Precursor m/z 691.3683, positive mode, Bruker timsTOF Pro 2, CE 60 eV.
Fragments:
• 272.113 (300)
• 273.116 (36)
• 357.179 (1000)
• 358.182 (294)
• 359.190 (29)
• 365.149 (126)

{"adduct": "[2M+Na]+", "formula": "C18H26N2O4", "fragments": "357.179 C18H26N2NaO4+"}
